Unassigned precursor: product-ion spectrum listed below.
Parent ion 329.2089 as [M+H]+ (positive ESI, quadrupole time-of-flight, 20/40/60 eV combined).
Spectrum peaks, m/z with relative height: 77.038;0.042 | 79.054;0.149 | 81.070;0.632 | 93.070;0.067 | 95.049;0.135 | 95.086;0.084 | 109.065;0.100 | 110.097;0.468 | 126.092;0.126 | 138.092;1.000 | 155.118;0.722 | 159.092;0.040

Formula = C17H24N6O
Smiles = Cc1cccc(C)c1-n1nnnc1CNC1CCCCC1C(N)=O
